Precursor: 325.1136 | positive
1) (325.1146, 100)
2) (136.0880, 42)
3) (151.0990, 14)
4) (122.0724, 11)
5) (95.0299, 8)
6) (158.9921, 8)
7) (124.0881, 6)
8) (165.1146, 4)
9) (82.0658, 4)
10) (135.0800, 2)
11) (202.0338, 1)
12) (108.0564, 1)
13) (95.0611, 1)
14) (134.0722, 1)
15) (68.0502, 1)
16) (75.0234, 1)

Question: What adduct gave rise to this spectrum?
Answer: [M+H]+
Question: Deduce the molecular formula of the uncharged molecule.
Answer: C14H17FN4O2S
Question: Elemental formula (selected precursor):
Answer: C14H18FN4O2S+
Question: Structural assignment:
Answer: CN(Cc1nnc(C2CC2)n1C)S(=O)(=O)c1ccccc1F
Question: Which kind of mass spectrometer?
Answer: Bruker timsTOF Pro 2
Question: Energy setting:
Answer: 20/40/60 eV combined
Question: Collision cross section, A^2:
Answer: 170.2
